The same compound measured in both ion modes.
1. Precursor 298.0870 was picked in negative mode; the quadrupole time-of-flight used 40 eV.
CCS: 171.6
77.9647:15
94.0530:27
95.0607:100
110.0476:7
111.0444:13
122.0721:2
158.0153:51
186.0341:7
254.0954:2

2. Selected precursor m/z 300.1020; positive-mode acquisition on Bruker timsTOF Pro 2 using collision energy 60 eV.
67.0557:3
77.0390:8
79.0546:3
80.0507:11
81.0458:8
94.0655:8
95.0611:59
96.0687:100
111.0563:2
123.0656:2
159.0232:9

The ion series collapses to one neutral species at 299.0943 from 298.0870 as [M-H]-, 299.0947 from 300.1020 as [M+H]+.
1. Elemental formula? C12H17N3O4S
2. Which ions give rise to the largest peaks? from the [M+H]+ precursor, 159.0232 C5H7N2O2S+, 96.0687 C5H8N2+, 95.0611 C5H7N2+, 80.0507 C5H6N+, 77.0390 C6H5+
3. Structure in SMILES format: Cc1n[nH]c(C)c1S(=O)(=O)N1CC2(CCC2)C1C(=O)O
